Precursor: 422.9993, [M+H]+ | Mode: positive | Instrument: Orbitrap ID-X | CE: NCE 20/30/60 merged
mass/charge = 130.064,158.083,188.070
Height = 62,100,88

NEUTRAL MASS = 421.9936
FORMULA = C17H15BrN2O4S
SMILES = O=C(O)C(Cc1c[nH]c2ccccc12)NS(=O)(=O)c1ccc(Br)cc1
